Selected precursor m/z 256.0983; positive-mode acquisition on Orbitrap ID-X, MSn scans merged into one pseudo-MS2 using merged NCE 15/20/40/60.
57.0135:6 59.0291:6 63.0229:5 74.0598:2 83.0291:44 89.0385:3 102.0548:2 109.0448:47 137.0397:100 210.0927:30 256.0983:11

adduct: [M+H]+
candidate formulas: C12H14FNO4 (+1.3 ppm), C13H10FN5 (-3.9 ppm), C7H15ClFN5O2 (+4.7 ppm); 10 CHNOPSFCl formulas within 5 ppm
formula: C12H14FNO4
groups: carboxylic acid; amide; alcohol; benzene ring; aryl fluoride
smiles: C(=O)(NCC(C)(O)C(=O)O)c1cc(C)ccc1F
